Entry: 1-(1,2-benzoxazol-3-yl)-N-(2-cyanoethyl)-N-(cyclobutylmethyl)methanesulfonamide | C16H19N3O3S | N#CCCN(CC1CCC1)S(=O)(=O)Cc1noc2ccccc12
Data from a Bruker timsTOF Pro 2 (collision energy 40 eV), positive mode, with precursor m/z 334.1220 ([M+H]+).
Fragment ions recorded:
	77.0387 <30>
	98.0970 <3>
	102.0343 <10>
	104.0499 <24>
	105.0339 <11>
	130.0409 <2>
	132.0451 <100>
	161.0716 <2>
CCS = 170.9
